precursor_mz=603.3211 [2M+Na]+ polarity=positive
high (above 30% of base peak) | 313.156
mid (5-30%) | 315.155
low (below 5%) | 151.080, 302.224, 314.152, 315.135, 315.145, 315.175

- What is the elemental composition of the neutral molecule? C13H26N2O3S
- Which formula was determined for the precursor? C26H52N4NaO6S2+
- Determine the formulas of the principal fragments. 313.156 C13H26N2NaO3S+
- Any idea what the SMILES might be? CC(C)C(C)(C)CS(=O)(=O)N1CCC(C(N)=O)CC1
- Exam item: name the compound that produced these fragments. 1-(2,2,3-trimethylbutanesulfonyl)piperidine-4-carboxamide
- MS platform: Bruker timsTOF Pro 2
- Which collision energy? 20/40/60 eV combined
- Collision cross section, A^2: 240.8
